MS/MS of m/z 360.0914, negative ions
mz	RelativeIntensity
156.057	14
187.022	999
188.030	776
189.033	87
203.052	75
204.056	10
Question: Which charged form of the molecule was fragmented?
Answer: [M-H]-
Question: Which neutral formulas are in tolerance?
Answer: C18H19NO5S (+0.8 ppm), C10H18ClF6N3O2 (-1.4 ppm), C20H21Cl2NO (-3.7 ppm), C9H18F2N5O6P (+6.6 ppm), C17H20N3O2PS (-7.5 ppm); 98 CHNOPSFCl formulas within 10 ppm
Question: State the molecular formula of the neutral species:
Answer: C18H19NO5S
Question: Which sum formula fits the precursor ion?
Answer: C18H18NO5S-
Question: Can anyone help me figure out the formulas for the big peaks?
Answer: 188.030 C11H8OS-; 187.022 C11H7OS-
Question: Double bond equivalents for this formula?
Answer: 10
Question: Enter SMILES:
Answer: COc1ccc(-c2cc(C(=O)N3CCOCC3C(=O)O)sc2C)cc1
Question: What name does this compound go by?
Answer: 4-[4-(4-methoxyphenyl)-5-methylthiophene-2-carbonyl]morpholine-3-carboxylic acid
Question: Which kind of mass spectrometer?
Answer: Bruker timsTOF Pro 2
Question: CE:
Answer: 60 eV
Question: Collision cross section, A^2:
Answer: 194.5
